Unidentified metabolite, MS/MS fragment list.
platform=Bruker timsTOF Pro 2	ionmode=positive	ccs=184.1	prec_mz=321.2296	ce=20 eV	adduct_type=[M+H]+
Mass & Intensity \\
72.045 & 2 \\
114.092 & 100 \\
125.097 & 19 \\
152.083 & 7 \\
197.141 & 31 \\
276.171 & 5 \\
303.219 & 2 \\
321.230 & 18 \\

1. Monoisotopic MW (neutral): 320.2212
2. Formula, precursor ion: C17H29N4O2+
3. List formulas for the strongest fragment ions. 276.171 C15H22N3O2+, 197.141 C9H17N4O+, 152.083 C7H10N3O+, 125.097 C8H13O+, 114.092 C6H12NO+
4. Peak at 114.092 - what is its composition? C6H12NO+
5. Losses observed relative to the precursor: C2H7N (dimethylamine or ethylamine) to 276.171
6. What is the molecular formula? C17H28N4O2
7. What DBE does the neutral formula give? 6
8. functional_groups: amide; pyrazole
9. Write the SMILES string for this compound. CN(C)C(=O)CCCn1ccc(NC(=O)C2C(C)(C)C2(C)C)n1
10. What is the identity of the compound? N-{1-[3-(dimethylcarbamoyl)propyl]-1H-pyrazol-3-yl}-2,2,3,3-tetramethylcyclopropane-1-carboxamide
